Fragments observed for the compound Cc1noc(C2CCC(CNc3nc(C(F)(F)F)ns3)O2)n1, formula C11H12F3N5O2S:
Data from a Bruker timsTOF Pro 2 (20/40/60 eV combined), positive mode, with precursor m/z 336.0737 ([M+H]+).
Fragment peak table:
strong (>30%): 208.015 252.042 336.074
medium (5-30%): 83.049 107.972 111.001 111.056 113.017 149.994 161.993 167.082 170.000 182.001 234.031 275.041
weak (<5%): 82.065 86.006 93.034 149.071 188.009
Ion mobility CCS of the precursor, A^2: 162.1
